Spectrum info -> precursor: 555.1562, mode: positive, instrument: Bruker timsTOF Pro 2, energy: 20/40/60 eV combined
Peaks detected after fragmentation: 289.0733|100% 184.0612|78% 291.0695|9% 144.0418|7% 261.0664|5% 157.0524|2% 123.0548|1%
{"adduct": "[2M+Na]+", "formula": "C11H14N4O2S", "smiles": "n1(-c2cc(C)ccc2OC)nnnc1SCCO"}
